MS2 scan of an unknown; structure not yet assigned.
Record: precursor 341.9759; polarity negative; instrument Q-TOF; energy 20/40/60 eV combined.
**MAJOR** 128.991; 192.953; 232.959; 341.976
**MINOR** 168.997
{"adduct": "[M-H]-", "neutral_mass": "342.9830", "precursor_ion": "C12H6ClFN3O4S-", "fragments": "192.953 C6H3ClFO2S-; 128.991 C6H3ClF-", "formula": "C12H7ClFN3O4S", "smiles": "O=S(=O)(Nc1nnc(-c2ccco2)o1)c1ccc(F)c(Cl)c1"}
